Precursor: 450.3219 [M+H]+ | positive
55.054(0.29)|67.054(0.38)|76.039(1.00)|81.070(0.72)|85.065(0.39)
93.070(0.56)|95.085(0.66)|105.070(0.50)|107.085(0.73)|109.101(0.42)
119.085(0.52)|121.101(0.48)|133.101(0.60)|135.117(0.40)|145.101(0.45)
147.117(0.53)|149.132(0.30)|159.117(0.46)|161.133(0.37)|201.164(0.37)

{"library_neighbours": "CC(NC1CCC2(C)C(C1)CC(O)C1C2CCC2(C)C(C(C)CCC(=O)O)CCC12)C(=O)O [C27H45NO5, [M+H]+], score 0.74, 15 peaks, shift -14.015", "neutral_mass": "449.3141", "formula": "C26H43NO5", "class": "Steroids and steroid derivatives / Bile acids, alcohols and derivatives", "groups": "carboxylic acid; amide; alcohol; steroid-type tetracycle", "smiles": "CC(CCC(=O)NCC(=O)O)C1CCC2C3C(O)CC4CC(O)CCC4(C)C3CCC12C", "main_genus": "Homo", "instrument": "Orbitrap ID-X", "collision_energy": "60% (normalized)"}
